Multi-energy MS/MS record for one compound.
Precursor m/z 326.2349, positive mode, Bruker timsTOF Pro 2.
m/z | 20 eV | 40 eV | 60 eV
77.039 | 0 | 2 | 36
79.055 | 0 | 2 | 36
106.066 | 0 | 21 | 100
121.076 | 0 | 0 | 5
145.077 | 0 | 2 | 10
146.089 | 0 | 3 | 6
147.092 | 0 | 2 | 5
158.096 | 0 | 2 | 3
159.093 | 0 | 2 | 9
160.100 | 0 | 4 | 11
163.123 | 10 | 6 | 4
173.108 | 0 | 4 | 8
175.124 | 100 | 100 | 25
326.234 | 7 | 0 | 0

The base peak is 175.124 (C11H15N2+) when the collision energy is low and 106.066 (C7H8N+) when it is high.
Question: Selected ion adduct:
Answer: [M+H]+
Question: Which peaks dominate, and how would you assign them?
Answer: 175.124 C11H15N2+, 160.100 C10H12N2+, 145.077 C9H9N2+, 106.066 C7H8N+, 77.039 C6H5+
Question: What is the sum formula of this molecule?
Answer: C19H27N5
Question: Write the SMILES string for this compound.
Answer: Cc1ccc(CNc2nccc(C(C)(C)C)n2)c(N2CCCC2)n1
